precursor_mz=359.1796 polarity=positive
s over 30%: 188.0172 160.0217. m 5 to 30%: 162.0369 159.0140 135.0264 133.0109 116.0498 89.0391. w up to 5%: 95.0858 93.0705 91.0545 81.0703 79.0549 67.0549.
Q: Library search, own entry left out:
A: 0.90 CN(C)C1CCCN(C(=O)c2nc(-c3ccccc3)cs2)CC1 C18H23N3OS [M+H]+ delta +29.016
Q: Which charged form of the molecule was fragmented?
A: [M+H]+
Q: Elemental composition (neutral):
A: C20H26N2O2S
Q: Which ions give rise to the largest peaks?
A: 188.0172 C10H6NOS+, 162.0369 C9H8NS+, 160.0217 C9H6NS+, 159.0140 C9H5NS+, 116.0498 C8H6N+, 95.0858 C7H11+, 89.0391 C7H5+, 81.0703 C6H9+
Q: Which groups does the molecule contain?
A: amide; benzene ring; thiazole
Q: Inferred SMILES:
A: C1COC(C(CC)CC)CC1NC(=O)c1ccc(-c2cscn2)cc1
Q: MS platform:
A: Bruker timsTOF Pro 2
Q: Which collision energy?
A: 60 eV
Q: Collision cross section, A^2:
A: 194.7
